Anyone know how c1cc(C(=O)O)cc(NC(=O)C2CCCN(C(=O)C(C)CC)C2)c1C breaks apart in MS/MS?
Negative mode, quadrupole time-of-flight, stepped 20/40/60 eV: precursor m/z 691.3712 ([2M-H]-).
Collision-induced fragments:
mass: 217.135 rel_int: 211
mass: 261.125 rel_int: 20
mass: 301.192 rel_int: 79
mass: 345.182 rel_int: 999
